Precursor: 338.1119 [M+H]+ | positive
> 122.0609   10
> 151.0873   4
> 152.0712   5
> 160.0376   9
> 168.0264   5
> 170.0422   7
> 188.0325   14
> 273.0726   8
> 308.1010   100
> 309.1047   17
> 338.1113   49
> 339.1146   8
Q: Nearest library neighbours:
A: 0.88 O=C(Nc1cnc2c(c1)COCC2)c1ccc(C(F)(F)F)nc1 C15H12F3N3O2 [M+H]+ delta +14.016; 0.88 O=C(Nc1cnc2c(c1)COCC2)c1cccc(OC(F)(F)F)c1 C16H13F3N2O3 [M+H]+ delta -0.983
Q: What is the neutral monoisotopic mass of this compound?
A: 337.1038
Q: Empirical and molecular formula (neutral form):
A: C16H14F3N3O2
Q: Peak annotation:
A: 308.1010 C15H13F3N3O+; 188.0325 C8H5F3NO+; 160.0376 C7H5F3N+
Q: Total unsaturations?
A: 10
Q: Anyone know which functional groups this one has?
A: amide; pyridine; trifluoromethyl
Q: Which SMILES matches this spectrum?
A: Cc1ncc(C(F)(F)F)cc1C(=O)Nc1cnc2c(c1)COCC2
Q: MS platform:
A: Bruker timsTOF Pro 2
Q: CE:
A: 40 eV
Q: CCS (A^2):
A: 182.3
